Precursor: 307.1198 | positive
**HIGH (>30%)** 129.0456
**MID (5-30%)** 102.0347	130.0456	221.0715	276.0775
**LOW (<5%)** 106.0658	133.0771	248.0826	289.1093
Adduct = [M+H]+
Formula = C17H14N4O2
Rdbe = 13
Smiles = CNC(=O)c1cccc(NC(=O)c2cnc3ccccc3n2)c1
Instrument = Bruker timsTOF Pro 2
Collision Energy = 40 eV
Ccs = 179.4
